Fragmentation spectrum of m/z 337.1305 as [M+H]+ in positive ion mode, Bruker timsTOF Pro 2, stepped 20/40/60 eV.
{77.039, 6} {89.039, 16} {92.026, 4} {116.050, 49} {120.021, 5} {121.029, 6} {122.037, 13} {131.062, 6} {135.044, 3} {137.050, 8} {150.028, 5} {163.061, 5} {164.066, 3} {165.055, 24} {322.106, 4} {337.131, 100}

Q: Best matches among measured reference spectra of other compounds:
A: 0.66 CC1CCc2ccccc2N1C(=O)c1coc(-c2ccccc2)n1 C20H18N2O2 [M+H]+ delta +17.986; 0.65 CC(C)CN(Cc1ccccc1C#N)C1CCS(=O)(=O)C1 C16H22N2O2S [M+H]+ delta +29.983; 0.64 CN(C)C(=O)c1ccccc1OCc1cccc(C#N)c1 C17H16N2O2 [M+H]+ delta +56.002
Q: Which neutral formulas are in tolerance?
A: C18H16N4O3 (+2.9 ppm), C18H24O2S2 (+4.3 ppm), C13H22F2N4S2 (-6.5 ppm); 66 CHNOPSFCl formulas within 10 ppm
Q: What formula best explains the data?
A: C18H16N4O3
Q: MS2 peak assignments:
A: 322.106 C17H14N4O3+, 135.044 C8H7O2+, 131.062 C8H7N2+, 121.029 C7H5O2+, 116.050 C8H6N+, 89.039 C7H5+, 77.039 C6H5+
Q: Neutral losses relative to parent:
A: CH3 (a methyl radical) to 322.106
Q: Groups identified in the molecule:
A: methoxy, nitrile, benzene ring
Q: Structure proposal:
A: COc1cccc(-c2nnc(NCc3cccc(C#N)c3)o2)c1OC
